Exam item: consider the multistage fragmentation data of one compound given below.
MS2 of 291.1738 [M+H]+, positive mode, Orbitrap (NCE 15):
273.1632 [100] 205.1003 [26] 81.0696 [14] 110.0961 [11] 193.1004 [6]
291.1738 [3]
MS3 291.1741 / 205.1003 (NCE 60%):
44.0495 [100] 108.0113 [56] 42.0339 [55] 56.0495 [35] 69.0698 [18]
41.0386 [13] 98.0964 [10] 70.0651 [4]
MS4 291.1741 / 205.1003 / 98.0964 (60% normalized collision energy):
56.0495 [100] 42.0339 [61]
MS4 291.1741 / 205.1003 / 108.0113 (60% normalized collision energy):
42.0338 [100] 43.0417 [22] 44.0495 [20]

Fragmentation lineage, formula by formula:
C13H27N2O3S+, minus C5H10O gives C8H17N2O2S+, minus C2H5NO2S gives C6H12N+
C13H27N2O3S+, minus C5H10O gives C8H17N2O2S+, minus C6H11N gives C2H6NO2S+
FORMULA	C13H26N2O3S
SMILES	CC1CCN(S(=O)(=O)N(C)CC2(O)CCCC2)CC1
